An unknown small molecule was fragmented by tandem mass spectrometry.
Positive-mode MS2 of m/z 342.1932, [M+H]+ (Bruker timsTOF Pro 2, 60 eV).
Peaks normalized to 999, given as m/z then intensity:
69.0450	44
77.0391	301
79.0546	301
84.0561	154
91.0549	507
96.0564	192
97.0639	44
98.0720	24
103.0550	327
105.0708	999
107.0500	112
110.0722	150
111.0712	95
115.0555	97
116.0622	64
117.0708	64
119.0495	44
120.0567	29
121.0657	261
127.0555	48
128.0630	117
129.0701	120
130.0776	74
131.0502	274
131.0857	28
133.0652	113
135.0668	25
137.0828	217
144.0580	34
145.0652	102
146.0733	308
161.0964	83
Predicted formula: C18H23N5O2. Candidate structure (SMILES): COc1ccccc1C1(CNC(=O)C2Cn3c(C)nnc3CN2)CC1.
